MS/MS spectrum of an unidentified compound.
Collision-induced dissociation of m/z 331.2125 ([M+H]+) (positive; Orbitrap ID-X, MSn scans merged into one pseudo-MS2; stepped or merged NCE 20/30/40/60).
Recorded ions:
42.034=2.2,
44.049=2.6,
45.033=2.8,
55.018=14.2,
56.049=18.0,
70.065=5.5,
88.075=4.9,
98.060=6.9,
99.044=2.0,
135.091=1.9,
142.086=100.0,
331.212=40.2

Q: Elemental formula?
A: C18H26N4O2
Q: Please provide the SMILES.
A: O=C1CCOCCN1CCN1CCC2CN(c3ccccn3)CC21
